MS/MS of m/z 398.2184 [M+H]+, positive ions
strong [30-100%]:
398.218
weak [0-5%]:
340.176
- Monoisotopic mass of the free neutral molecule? 397.2114
- What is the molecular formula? C21H27N5O3
- For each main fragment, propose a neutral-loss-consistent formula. 340.176 C18H22N5O2+
- What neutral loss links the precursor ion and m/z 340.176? C3H6O
- Inferred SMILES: CC1CN(c2ccc(NC(=O)c3ccc(N4CCOCC4)nc3)cn2)CC(C)O1
- Instrument: Orbitrap ID-X
- Which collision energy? NCE 20%
